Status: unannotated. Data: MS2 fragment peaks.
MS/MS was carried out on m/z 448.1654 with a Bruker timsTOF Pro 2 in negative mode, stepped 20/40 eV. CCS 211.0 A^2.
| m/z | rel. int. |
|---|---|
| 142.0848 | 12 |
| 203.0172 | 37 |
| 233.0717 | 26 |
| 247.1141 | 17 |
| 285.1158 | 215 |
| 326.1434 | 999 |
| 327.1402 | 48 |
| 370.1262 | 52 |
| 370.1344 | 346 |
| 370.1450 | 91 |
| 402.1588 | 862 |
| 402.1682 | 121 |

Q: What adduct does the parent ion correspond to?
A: [M+HCOO]-
Q: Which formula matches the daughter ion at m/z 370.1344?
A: C20H21ClN3O2-
Q: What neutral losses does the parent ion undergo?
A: CH2O2 (formic acid from the adduct) to 402.1588
Q: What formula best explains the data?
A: C21H26ClN3O3
Q: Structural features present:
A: ester, amide, methoxy, benzene ring, pyrazole, aryl chloride
Q: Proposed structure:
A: COC(=O)C1(NC(=O)Cc2c(C)nn(-c3ccc(Cl)cc3)c2C)CCCCC1
Q: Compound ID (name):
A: methyl 1-{2-[1-(4-chlorophenyl)-3,5-dimethyl-1H-pyrazol-4-yl]acetamido}cyclohexane-1-carboxylate
